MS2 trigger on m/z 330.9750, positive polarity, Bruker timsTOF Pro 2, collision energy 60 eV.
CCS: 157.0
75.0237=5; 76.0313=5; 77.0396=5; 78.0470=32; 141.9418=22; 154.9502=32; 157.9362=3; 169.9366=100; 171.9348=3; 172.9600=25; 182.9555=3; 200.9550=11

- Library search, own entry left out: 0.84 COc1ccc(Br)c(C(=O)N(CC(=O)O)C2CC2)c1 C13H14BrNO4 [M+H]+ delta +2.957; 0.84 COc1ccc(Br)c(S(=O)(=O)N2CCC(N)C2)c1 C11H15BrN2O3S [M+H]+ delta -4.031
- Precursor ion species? [M+H]+
- Which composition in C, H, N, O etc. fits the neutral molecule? C11H11BrN2O3S
- Which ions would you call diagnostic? 77.0396 = phenyl
- Anyone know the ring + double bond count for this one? 7
- Structural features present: methoxy, benzene ring, pyrazole, aryl bromide
- Molecular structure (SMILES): c1cc(S(=O)(=O)n2ccc(C)n2)c(OC)cc1Br
- Name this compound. 1-(4-bromo-2-methoxybenzenesulfonyl)-3-methyl-1H-pyrazole
